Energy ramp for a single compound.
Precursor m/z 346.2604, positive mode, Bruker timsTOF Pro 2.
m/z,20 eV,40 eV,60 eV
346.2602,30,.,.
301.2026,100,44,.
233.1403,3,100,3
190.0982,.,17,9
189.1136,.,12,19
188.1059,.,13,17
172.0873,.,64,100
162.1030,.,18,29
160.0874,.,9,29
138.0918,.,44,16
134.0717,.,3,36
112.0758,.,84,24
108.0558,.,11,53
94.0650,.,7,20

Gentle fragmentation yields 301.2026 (C17H25N4O+) as the main ion, while stronger fragmentation makes 172.0873 (C10H10N3+) the main ion.
Adduct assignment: [M+H]+
Fragment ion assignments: 301.2026 C17H25N4O+, 233.1403 C12H17N4O+, 190.0982 C10H12N3O+, 189.1136 C10H13N4+, 188.1059 C12H14NO+, 172.0873 C10H10N3+, 162.1030 C9H12N3+, 160.0874 C9H10N3+
Empirical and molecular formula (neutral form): C19H31N5O
Structure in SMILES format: CN(C)CCN(C(=O)C1CCN(c2ncccn2)CC1)C1CCCC1
